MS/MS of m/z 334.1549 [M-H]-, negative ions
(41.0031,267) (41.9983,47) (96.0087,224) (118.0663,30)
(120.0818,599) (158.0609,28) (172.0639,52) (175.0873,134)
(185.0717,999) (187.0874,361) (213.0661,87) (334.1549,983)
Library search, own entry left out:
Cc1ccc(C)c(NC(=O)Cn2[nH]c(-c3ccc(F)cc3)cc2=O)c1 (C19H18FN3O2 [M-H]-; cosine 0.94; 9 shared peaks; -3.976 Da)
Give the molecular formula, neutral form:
C20H21N3O2
Fragment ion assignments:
187.0874 C11H11N2O-, 185.0717 C11H9N2O-, 120.0818 C8H10N-
Which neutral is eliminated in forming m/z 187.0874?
C9H9NO
Suggested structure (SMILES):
c1c(NC(=O)Cn2[nH]c(-c3ccc(C)cc3)cc2=O)ccc(C)c1C
Name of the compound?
N-(3,4-DIMETHYLPHENYL)-2-[3-(4-METHYLPHENYL)-5-OXO-2,5-DIHYDRO-1H-PYRAZOL-1-YL]ACETAMIDE
Instrument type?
Orbitrap ID-X, MSn scans merged into one pseudo-MS2
Collision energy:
NCE 20/40/45/60 merged
